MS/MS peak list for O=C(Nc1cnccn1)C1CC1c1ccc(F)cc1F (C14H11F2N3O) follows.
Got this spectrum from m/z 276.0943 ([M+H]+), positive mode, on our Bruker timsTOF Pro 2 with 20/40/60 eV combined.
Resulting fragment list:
strong (>30%): 96.0560 276.0948 181.0464 127.0359 133.0455
medium (5-30%): 163.0360 153.0515 151.0358 143.0297 79.0295 69.0451
weak (<5%): 258.0840
Ion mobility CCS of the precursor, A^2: 167.9
